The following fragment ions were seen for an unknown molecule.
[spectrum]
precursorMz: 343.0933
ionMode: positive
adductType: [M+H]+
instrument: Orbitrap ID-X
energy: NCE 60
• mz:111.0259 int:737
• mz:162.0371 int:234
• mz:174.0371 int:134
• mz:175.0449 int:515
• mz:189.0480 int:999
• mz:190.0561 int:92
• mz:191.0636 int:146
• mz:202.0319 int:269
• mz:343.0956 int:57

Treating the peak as [M+H]+ leaves a neutral of 343.0933 - 1.0073 = 342.0860 Da.
Mass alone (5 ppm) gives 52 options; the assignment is C18H18N2OS2, error -0.1 ppm, RDBE 11.
Diagnostic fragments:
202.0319 C11H8NOS+, loss of C7H11NS
191.0636 C10H11N2S+, loss of C8H8OS
190.0561 C10H10N2S+, loss of C8H9OS
189.0480 C10H9N2S+, loss of C8H10OS
175.0449 C10H9NS+, loss of C8H10NOS
174.0371 C10H8NS+, loss of C8H11NOS
162.0371 C9H8NS+, loss of C9H11NOS
111.0259 C6H7S+, loss of C12H12N2OS
The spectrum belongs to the C18H18N2OS2 compound Cc1ccsc1CCC(=O)NCc1ccnc(-c2ccsc2)c1.
Exact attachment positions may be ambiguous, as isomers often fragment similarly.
